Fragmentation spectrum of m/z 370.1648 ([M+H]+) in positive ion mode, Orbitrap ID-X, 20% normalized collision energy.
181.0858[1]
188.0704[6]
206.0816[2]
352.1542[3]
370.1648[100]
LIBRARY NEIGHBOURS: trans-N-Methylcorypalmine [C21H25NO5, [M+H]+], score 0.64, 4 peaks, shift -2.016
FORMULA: C21H23NO5
RDBE: 11
CLASS: Alkaloids and derivatives > Protopine alkaloids
GROUPS: ketone; methoxy; tertiary amine; benzene ring
SMILES: COc1ccc2c(c1OC)CN(C)CCc1cc3c(cc1C(=O)C2)OCO3
NAME: Allocryptopine
